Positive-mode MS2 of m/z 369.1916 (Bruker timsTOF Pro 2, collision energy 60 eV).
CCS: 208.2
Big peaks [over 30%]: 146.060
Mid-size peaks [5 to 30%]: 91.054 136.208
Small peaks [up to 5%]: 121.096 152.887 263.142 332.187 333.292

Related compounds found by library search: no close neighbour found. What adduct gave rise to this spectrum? [M+H]+. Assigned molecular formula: C20H24N4O3. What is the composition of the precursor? C20H25N4O3+. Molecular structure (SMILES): COc1ccc(CN2CCCCC2c2nnc(C3CCCO3)o2)cc1C#N.
